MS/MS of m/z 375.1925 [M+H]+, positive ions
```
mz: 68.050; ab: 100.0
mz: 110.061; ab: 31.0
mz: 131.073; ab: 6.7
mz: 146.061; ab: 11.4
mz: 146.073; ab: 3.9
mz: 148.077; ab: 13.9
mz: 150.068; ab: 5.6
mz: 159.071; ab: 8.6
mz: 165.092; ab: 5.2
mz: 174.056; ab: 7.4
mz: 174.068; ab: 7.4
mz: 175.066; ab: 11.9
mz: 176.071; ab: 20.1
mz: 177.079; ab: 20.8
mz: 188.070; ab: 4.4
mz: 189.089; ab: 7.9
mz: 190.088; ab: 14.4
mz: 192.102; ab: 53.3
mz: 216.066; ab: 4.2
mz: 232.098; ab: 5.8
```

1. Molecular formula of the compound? C20H26N2O5
2. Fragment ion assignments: 192.102 C11H14NO2+, 110.061 C6H8NO+, 68.050 C4H6N+
3. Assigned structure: COC(=O)CC1c2cc(OC)c(OC)cc2CCN1Cc1c(C)noc1C
4. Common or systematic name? methyl 2-{2-[(3,5-dimethyl-1,2-oxazol-4-yl)methyl]-6,7-dimethoxy-1,2,3,4-tetrahydroisoquinolin-1-yl}acetate
5. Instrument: Bruker timsTOF Pro 2
6. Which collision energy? 60 eV
7. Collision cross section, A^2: 189.6
